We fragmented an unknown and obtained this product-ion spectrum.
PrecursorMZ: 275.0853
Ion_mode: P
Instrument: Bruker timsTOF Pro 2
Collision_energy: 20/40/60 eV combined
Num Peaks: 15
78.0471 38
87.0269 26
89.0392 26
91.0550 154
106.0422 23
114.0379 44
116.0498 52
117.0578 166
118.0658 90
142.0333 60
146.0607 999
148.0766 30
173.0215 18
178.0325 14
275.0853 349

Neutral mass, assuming [M+H-H2O]+: 275.0853 + 17.0033 = 292.0886 Da.
Of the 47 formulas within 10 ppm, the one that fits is C14H16N2O3S (+1.5 ppm, RDBE 8).
With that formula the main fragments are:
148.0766 C9H10NO+, loss of C5H5NOS
146.0607 C9H8NO+, loss of C5H7NOS
142.0333 C6H8NOS+, loss of C8H7NO
118.0658 C8H8N+, loss of C6H7NO2S
117.0578 C8H7N+, loss of C6H8NO2S
116.0498 C8H6N+, loss of C6H9NO2S
114.0379 C5H8NS+, loss of C9H7NO2
91.0550 C7H7+, loss of C7H8N2O2S
78.0471 C6H6+, loss of C8H9N2O2S
Cleavage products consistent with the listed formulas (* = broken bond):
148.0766 *CC(=O)Nc1c(*)cccc1C
146.0607 *CC(=O)Nc1c(*)cccc1C
142.0333 *Cn1c(C)c(C)sc1=O
91.0550 *c1cccc(C)c1*
Correct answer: Cc1cccc(O)c1NC(=O)Cn1c(C)c(C)sc1=O with formula C14H16N2O3S
